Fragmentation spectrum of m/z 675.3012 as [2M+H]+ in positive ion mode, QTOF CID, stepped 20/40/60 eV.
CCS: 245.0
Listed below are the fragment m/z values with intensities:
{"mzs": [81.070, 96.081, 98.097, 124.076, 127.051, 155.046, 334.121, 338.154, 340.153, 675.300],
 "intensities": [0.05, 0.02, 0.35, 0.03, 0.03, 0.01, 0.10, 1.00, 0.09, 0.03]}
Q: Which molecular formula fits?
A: C16H23N3O3S
Q: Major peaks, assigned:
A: 124.076 C7H10NO+; 98.097 C6H12N+; 81.070 C6H9+
Q: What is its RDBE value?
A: 7
Q: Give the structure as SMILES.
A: CCNS(=O)(=O)c1cccc(CNC(=O)N2CC3CCC3C2)c1
Q: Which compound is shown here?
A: (1R,5S)-N-{[3-(ethylsulfamoyl)phenyl]methyl}-3-azabicyclo[3.2.0]heptane-3-carboxamide
